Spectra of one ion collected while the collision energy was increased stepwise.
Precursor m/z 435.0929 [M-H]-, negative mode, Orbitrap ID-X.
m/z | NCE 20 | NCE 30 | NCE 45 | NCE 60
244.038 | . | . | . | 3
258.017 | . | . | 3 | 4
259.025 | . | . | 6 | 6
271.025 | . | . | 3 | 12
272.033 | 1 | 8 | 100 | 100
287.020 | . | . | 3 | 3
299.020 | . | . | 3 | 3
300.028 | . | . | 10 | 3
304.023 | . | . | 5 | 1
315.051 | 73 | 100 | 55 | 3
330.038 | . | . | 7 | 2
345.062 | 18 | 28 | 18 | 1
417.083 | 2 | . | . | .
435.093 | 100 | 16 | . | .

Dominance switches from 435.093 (C20H19O11-) to 272.033 (C14H8O6-) across the collision energy range.
Fragments: 345.062 C17H13O8-, 315.051 C16H11O7-, 300.028 C15H8O7-, 272.033 C14H8O6-, 271.025 C14H7O6-
Formula: C20H20O11
Class: Benzopyrans
Np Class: Shikimates and Phenylpropanoids > Xanthones
Smiles: COc1cc2c(=O)c3c(O)c(C4OC(CO)C(O)C(O)C4O)c(O)cc3oc2cc1O
Name: 7-O-Methylmangiferin
